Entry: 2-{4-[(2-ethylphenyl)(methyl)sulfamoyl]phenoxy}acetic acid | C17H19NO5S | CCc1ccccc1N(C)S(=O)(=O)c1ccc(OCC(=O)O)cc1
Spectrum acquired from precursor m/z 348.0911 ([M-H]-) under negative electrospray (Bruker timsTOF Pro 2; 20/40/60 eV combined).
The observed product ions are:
Dominant: m/z 290.0859 / 108.0213
Intermediate: m/z 155.9889 / 92.0262
Ion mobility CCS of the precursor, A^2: 178.5
